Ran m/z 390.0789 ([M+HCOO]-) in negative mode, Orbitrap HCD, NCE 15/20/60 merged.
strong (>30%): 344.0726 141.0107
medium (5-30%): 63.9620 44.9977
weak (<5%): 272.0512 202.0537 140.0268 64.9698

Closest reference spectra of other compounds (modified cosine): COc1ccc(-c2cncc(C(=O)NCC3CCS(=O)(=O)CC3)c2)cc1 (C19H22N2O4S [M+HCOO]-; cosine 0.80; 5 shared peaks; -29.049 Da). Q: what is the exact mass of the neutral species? 345.0802. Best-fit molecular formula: C15H20ClNO4S. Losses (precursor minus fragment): CH2O2 (formic acid from the adduct) to 344.0726. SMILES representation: Cc1ccc(Cl)c(OC(C)C(=O)NC2CCS(=O)(=O)CC2)c1.
